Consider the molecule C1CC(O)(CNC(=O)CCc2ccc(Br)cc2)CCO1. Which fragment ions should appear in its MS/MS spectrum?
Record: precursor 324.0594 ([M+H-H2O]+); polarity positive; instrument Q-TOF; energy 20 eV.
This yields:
large [>30%]:
97.0657,294.0497,324.0601
medium [5-30%]:
84.0819,96.0822,114.0923,182.9813,228.0015
small [<5%]:
306.0492
